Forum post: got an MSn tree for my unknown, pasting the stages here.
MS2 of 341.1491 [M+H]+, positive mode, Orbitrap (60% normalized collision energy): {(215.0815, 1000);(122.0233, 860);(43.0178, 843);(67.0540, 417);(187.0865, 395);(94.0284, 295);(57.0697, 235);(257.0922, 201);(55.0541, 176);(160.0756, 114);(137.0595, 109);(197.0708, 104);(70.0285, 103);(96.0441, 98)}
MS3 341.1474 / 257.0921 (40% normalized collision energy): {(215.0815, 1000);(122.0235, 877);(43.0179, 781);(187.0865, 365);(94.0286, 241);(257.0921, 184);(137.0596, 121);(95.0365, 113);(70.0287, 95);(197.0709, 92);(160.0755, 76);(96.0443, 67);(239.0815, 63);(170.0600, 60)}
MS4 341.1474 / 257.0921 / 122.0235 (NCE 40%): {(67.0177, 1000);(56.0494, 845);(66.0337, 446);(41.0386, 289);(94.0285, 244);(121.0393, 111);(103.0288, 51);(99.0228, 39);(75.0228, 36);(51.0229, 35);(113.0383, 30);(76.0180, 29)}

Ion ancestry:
C19H21N2O4+, minus C5H8O gives C14H13N2O3+, minus C8H9NO gives C6H4NO2+
Formula	C19H20N2O4
Smiles	CC(=O)c1ccc(NC(=O)c2ccnc(OC3CCOCC3)c2)cc1
